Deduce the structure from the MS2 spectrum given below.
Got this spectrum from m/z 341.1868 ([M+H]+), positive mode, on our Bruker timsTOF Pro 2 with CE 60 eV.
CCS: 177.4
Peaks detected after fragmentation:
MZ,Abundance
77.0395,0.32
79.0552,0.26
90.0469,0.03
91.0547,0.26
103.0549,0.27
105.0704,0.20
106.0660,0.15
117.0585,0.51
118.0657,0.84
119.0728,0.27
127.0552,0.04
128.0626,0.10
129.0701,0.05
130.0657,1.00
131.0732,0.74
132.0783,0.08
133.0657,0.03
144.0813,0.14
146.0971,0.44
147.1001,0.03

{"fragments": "131.0732 C9H9N+; 130.0657 C9H8N+; 118.0657 C8H8N+", "formula": "C20H24N2O3", "smiles": "O=C(Cc1ccc(OCCN2CCc3ccccc32)cc1)NCCO"}
